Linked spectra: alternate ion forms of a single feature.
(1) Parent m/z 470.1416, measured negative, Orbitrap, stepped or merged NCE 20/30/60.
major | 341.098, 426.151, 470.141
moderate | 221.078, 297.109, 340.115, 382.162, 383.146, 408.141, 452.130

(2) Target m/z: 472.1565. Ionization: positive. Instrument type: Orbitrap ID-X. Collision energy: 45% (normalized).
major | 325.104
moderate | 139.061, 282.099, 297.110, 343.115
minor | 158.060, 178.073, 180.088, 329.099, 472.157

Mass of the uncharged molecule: 471.1489 from 470.1416 as [M-H]-; 471.1492 from 472.1565 as [M+H]+.
Question: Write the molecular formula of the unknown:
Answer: C20H21N7O7
Question: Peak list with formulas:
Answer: from the [M+H]+ precursor, 343.115 C15H15N6O4+, 325.104 C15H13N6O3+, 297.110 C14H13N6O2+, 282.099 C14H12N5O2+, 139.061 C5H7N4O+
Question: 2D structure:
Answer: c12c([nH]c(N)nc1=O)NCC1CN(c3ccc(C(=O)NC(CCC(=O)O)C(=O)O)cc3)C(=O)N21
